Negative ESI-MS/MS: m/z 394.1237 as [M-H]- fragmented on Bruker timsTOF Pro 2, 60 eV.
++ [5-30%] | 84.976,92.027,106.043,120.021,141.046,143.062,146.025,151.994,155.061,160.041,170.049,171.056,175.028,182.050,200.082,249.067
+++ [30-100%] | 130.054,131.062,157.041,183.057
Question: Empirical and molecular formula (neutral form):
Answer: C21H21N3O3S
Question: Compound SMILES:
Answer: C(=O)(c1ccc(OCC)cc1)N1CSCC1C(=O)Nc1ccc2[nH]ccc2c1
